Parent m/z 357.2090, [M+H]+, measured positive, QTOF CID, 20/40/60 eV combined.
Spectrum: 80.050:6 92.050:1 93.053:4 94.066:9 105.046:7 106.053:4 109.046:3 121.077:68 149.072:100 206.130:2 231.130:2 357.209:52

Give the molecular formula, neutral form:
C20H25FN4O
Deduced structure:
c1nn(C)c(C2CC2)c1C(=O)N1CCCN(Cc2ccc(F)cc2)CC1
Can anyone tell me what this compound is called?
1-(5-cyclopropyl-1-methyl-1H-pyrazole-4-carbonyl)-4-[(4-fluorophenyl)methyl]-1,4-diazepane
